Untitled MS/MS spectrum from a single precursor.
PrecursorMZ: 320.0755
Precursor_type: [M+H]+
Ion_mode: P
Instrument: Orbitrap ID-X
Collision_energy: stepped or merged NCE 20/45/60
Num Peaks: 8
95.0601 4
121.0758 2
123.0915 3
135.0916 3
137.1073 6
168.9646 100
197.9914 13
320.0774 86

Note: [M+H]+ assumed; M = 320.0755 - 1.0073 = 319.0682 Da.
Allowing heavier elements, C15H18BrN3 fits at -0.6 ppm (RDBE 8).
Assigned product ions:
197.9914 C8H9BrN+, loss of C7H10N2
168.9646 C7H6Br+, loss of C8H13N3
137.1073 C8H13N2+, loss of C7H6BrN
95.0601 C5H7N2+, loss of C10H12BrN
Which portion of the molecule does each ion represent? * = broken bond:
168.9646 *Cc1cccc(Br)c1
137.1073 *CC(C*)Cn1cc(C)cn1
95.0601 *Cn1cc(C)cn1
The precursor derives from 1-({1-[(3-bromophenyl)methyl]azetidin-3-yl}methyl)-4-methyl-1H-pyrazole (C15H18BrN3), SMILES Cc1cnn(CC2CN(Cc3cccc(Br)c3)C2)c1.
Remember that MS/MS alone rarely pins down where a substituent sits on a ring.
